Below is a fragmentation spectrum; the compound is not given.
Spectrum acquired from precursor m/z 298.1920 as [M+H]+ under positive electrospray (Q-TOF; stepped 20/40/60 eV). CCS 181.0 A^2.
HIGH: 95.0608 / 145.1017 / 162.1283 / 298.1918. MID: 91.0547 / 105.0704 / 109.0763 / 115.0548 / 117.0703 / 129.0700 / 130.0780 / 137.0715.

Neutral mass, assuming [M+H]+: 298.1920 - 1.0073 = 297.1847 Da.
Against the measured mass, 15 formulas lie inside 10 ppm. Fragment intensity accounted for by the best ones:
C15H24FN3O2 -1.8 ppm, 95%
C18H23N3O +2.1 ppm, 100%
C15H27N3OS -9.3 ppm, 95%
Fragments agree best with C18H23N3O, which has 9 rings plus double bonds and a +2.1 ppm error.
Reading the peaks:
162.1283 C11H16N+, loss of C7H8N2O
145.1017 C11H13+, loss of C7H11N3O
137.0715 C7H9N2O+, loss of C11H15N
117.0703 C9H9+, loss of C9H15N3O
95.0608 C5H7N2+, loss of C13H17NO
Q: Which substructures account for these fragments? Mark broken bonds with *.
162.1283 *N1CCc2ccccc2C1(C)C
145.1017 *CCc1ccccc1C(*)(C)C
137.0715 *C(=O)CCc1cnn(C)c1
117.0703 *c1ccccc1C(*)(C)C
Best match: Cn1cc(CCC(=O)N2CCc3ccccc3C2(C)C)cn1 [C18H23N3O]
